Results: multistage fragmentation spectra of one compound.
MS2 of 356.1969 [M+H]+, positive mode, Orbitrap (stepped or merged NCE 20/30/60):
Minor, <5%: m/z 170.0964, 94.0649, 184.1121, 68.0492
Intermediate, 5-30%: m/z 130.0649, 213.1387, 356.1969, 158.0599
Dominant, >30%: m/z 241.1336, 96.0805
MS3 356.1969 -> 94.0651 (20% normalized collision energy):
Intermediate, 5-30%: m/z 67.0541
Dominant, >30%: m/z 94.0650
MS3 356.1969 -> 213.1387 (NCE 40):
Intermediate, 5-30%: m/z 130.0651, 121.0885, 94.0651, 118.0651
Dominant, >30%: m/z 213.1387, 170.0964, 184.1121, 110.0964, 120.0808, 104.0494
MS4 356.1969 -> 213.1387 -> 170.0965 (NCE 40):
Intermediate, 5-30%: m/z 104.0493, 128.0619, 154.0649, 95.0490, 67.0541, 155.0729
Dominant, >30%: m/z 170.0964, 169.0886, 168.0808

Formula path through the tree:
C20H26N3O3+ -(C14H18N2O3)-> C6H8N+
C20H26N3O3+ -(C6H9NO3)-> C14H17N2+ -(C2H5N)-> C12H12N+
Question: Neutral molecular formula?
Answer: C20H25N3O3
Question: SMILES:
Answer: O=C(C1CCCCN1Cc1cc(-c2ccccc2)no1)N1CCOCC1
